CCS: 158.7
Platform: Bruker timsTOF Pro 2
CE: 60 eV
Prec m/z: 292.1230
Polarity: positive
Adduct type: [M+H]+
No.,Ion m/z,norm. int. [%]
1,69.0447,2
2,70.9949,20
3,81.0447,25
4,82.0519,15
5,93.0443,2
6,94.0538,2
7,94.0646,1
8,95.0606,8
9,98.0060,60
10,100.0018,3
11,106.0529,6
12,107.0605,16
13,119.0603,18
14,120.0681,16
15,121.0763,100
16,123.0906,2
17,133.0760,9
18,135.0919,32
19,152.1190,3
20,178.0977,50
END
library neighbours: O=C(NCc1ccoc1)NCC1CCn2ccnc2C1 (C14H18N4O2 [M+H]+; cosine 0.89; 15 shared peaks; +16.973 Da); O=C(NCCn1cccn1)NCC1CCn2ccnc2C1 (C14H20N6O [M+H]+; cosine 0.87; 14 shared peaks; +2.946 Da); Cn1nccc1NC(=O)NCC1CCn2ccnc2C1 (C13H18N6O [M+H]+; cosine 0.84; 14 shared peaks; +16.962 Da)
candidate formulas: C7H16F3N5O4 (+1.0 ppm), C13H17N5OS (+1.2 ppm), C8H17F4N5S (+5.6 ppm), C15H18ClN3O (+6.5 ppm); 26 CHNOPSFCl formulas within 10 ppm
formula: C13H17N5OS
fragments: 178.0977 C9H12N3O+; 135.0919 C8H11N2+; 121.0763 C7H9N2+; 120.0681 C7H8N2+; 119.0603 C7H7N2+; 107.0605 C6H7N2+; 98.0060 C4H4NS+; 81.0447 C4H5N2+
smiles: O=C(NCc1cscn1)NCC1CCn2ccnc2C1
name: 3-({5H,6H,7H,8H-imidazo[1,2-a]pyridin-7-yl}methyl)-1-[(1,3-thiazol-4-yl)methyl]urea
